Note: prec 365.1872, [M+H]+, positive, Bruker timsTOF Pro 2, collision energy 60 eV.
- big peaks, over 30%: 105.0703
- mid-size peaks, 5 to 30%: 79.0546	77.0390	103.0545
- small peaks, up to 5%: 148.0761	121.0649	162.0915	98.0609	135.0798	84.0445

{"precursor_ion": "C22H25N2O3+", "fragments": "105.0703 C8H9+; 103.0545 C8H7+; 79.0546 C6H7+; 77.0390 C6H5+", "diagnostic_ions": "77.0390 = phenyl", "formula": "C22H24N2O3", "smiles": "Cc1ccc(CN2C(=O)CCC2C(=O)N2CCc3cc(O)ccc3C2)cc1"}
